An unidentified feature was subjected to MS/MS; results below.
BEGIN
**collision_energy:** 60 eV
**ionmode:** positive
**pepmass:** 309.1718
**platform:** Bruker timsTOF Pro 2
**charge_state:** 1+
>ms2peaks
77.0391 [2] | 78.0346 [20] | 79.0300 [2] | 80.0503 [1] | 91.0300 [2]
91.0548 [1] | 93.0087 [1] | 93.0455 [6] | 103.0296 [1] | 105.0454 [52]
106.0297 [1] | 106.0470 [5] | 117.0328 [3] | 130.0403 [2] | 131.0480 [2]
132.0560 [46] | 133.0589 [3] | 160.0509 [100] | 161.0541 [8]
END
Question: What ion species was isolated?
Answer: [M+H]+
Question: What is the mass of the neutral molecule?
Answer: 308.1637
Question: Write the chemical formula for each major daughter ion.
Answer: 160.0509 C8H6N3O+, 132.0560 C7H6N3+
Question: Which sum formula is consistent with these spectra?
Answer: C18H20N4O
Question: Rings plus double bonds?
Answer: 11
Question: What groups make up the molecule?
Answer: amide, benzene ring, pyrazole, pyrimidine
Question: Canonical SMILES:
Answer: CCc1ccc(NC(=O)c2cnn3ccc(C)nc23)cc1CC
